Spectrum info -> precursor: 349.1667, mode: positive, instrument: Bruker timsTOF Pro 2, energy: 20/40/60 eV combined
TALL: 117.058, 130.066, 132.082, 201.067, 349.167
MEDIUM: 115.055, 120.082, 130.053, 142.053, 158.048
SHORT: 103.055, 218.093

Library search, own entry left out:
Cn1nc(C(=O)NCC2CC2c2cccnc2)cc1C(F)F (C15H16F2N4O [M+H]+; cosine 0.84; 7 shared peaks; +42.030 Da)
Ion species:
[M+H]+
Mass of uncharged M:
348.1586
Possible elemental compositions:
C13H20N10S (+0.3 ppm), C20H20N4O2 (+2.3 ppm), C14H28ClF3N2S (-5.6 ppm), C10H26FN4O6P (+5.8 ppm), C13H25FN6S2 (+8.1 ppm); 61 CHNOPSFCl formulas within 10 ppm
What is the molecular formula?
C20H20N4O2
Output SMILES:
COc1ccc(-n2ccc(C(=O)NCC3CC3c3cccnc3)n2)cc1
